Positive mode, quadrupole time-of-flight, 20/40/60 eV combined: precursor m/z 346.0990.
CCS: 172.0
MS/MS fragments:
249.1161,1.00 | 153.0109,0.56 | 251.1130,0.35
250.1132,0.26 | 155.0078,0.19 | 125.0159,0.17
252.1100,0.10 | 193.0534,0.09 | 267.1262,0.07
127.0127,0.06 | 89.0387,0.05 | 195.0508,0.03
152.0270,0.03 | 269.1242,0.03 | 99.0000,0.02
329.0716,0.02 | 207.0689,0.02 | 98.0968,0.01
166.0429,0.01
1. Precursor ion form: [M+H]+
2. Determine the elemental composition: C14H20ClN3O3S
3. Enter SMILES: Cc1ccc(C(=O)N2CCCCC2CNS(N)(=O)=O)c(Cl)c1
